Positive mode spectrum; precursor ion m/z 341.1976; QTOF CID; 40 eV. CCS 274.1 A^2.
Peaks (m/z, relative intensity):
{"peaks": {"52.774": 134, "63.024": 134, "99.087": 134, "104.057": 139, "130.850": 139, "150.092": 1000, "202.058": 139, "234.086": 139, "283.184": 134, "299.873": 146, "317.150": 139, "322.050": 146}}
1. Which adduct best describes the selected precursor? [M+H]+
2. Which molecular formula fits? C19H24N4O2
3. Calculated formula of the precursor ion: C19H25N4O2+
4. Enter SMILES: COc1cc(C)c(CN2CCN(C(=O)c3ccccn3)CC2)c(C)n1
